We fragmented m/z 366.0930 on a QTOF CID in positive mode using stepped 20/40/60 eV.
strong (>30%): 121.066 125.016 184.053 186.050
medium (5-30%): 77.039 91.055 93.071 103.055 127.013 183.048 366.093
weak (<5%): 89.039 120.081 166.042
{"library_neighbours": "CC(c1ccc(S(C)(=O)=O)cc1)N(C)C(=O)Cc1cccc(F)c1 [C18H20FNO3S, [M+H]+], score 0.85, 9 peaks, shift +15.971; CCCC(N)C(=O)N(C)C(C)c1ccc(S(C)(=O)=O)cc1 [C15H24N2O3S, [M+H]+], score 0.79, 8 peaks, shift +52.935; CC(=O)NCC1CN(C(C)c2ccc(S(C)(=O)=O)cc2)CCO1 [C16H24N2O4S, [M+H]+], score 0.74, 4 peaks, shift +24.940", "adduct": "[M+H]+", "neutral_mass": "365.0852", "formula": "C18H20ClNO3S", "fragments": "184.053 C9H11ClNO+; 125.016 C7H6Cl+; 121.066 C8H9O+", "groups": "amide, sulfone, benzene ring, aryl chloride", "smiles": "CC(c1ccc(S(C)(=O)=O)cc1)N(C)C(=O)Cc1ccccc1Cl", "name": "2-(2-chlorophenyl)-N-[1-(4-methanesulfonylphenyl)ethyl]-N-methylacetamide"}
